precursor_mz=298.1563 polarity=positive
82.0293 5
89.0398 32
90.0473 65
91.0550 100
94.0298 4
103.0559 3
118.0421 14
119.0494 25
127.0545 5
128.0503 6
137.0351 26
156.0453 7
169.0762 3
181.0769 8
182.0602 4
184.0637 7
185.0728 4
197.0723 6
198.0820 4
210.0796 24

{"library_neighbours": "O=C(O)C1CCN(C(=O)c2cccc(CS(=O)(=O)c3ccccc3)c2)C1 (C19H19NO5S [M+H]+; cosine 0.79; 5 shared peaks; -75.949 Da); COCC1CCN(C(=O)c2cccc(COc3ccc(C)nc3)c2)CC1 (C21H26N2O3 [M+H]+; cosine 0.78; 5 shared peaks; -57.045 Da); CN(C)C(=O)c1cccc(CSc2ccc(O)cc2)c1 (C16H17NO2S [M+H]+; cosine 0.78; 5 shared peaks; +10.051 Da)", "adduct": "[M+H]+", "candidate_formulas": "C8H21FN7O2P (+4.0 ppm), C17H19N3O2 (+4.4 ppm), C9H23N5O4S (+6.6 ppm); 22 CHNOPSFCl formulas within 10 ppm", "formula": "C17H19N3O2", "fragments": "210.0796 C13H10N2O+, 181.0769 C12H9N2+, 156.0453 C10H6NO+, 137.0351 C6H5N2O2+, 119.0494 C8H7O+, 91.0550 C7H7+, 90.0473 C7H6+, 89.0398 C7H5+", "smiles": "c1(O)ccncc1NC(=O)c1cccc(CN2CCCC2)c1", "instrument": "Bruker timsTOF Pro 2", "collision_energy": "60 eV", "ccs": "173.3"}
